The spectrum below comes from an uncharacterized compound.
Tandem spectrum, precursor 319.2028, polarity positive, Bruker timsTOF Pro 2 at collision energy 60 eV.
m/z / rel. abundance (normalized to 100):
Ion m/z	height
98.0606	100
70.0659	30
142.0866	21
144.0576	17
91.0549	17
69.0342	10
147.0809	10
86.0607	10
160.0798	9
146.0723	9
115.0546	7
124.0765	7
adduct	[M+H]+
neutral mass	318.1943
precursor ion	C18H27N2O3+
fragments	142.0866 C7H12NO2+, 98.0606 C5H8NO+, 70.0659 C4H8N+
diagnostic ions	91.0549 = benzyl/tropylium; 70.0659 = pyrrolinium (proline/pyrrolidine immonium)
formula	C18H26N2O3
rdbe	7
groups	lactam, alcohol, methoxy, tertiary amine, benzene ring
smiles	COc1ccc2c(c1)CCN(CC(O)CN1CCCC1=O)CC2
name	1-[2-hydroxy-3-(7-methoxy-2,3,4,5-tetrahydro-1H-3-benzazepin-3-yl)propyl]pyrrolidin-2-one
